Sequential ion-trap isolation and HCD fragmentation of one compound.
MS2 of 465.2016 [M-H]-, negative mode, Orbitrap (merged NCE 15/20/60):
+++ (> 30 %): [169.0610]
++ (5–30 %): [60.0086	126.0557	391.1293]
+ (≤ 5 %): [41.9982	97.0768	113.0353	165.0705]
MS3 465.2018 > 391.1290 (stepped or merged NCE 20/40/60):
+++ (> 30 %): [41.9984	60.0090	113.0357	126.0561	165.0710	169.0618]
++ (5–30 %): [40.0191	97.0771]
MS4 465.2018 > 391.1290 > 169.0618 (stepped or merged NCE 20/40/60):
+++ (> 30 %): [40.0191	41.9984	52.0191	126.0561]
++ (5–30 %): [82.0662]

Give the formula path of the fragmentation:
C26H29N2O6- -(C4H10O)-> C22H19N2O5- -(C15H10O2)-> C7H9N2O3-
Based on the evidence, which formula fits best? C26H30N2O6
Any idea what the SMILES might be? CC(C)(C)OC(=O)NC1(C(=O)O)CCN(C(=O)OCC2c3ccccc3-c3ccccc32)CC1
